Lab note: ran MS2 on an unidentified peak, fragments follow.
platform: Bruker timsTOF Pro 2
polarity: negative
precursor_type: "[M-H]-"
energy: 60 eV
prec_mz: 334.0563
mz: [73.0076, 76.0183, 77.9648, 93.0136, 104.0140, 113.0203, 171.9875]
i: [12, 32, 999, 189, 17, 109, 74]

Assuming [M-H]-, what neutral mass results? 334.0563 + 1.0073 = 335.0636 Da.
Formula: C13H15F2NO5S, -1.0 ppm, RDBE 6 (one of 87 candidates at 10 ppm).
Main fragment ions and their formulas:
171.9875 C6H3FNO2S-, loss of C7H11FO3
113.0203 C6H3F2-, loss of C7H11NO5S
93.0136 C6H2F-, loss of C7H12FNO5S
77.9648 NO2S-, loss of C13H14F2O3
76.0183 C5H2N-, loss of C8H12F2O5S
Which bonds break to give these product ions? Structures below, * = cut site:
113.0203 *c1c(F)cccc1F
77.9648 *NS(*)(=O)=O
Result: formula C13H15F2NO5S, SMILES O=C(O)C1(CNS(=O)(=O)c2c(F)cccc2F)CCOCC1
